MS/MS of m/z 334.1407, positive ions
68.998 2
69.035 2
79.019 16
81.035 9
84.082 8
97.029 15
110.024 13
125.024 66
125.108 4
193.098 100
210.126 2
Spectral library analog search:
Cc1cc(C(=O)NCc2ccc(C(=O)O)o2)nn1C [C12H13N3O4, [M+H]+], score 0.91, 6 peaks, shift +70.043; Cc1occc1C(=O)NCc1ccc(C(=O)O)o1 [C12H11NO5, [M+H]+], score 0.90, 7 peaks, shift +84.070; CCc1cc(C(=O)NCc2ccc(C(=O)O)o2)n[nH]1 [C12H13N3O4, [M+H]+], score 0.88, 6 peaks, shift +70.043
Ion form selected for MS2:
[M+H]+
Molecular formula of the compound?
C16H19N3O5
Top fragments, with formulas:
193.098 C10H13N2O2+, 125.024 C6H5O3+, 110.024 C5H4NO2+, 97.029 C5H5O2+, 79.019 C5H3O+
Which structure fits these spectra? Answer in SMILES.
Cc1nc(C(C)(C)C)[nH]c(=O)c1C(=O)NCc1ccc(C(=O)O)o1
Instrument:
Bruker timsTOF Pro 2
Which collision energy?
40 eV
CCS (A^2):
177.9
